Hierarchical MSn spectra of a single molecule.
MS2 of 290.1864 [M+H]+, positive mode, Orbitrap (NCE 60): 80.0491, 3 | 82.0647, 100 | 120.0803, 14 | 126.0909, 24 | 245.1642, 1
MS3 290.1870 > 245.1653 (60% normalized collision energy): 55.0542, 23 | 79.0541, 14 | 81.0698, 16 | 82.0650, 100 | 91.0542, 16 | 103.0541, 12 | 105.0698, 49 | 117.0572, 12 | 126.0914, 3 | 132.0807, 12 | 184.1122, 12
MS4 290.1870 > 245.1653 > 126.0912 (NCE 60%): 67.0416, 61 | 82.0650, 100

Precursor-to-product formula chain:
C16H24N3O2+ -(CH3NO)-> C15H21N2O+ -(C8H9N)-> C7H12NO+
State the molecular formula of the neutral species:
C16H23N3O2
Propose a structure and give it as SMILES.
O=C(CCC1CCNC1)NC(Cc1ccccc1)C(N)=O
